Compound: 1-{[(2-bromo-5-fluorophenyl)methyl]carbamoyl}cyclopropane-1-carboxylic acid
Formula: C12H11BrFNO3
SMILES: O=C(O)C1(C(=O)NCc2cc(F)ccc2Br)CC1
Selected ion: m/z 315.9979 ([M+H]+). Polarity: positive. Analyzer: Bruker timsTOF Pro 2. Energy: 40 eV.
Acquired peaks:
{"MZ": [95.013, 97.029, 107.028, 108.037, 113.024, 186.956, 200.935],
 "int": [8.0, 2.3, 3.5, 9.3, 7.1, 100.0, 2.4],
 "ion": ["C5H3O2+", "C5H5O2+", "C7H4F+", "C7H5F+", "C5H5O3+", "C7H5BrF+", ""]}
CCS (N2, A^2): 158.1
